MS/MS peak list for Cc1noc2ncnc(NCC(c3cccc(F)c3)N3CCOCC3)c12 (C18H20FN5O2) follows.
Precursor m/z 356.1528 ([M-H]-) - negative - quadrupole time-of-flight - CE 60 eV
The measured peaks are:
```text
106.042  18.0,
134.038  8.2,
135.033  5.4,
149.045  6.3 = C6H5N4O-,
161.047  100.0 = C7H5N4O-
```
Collision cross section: 191.9
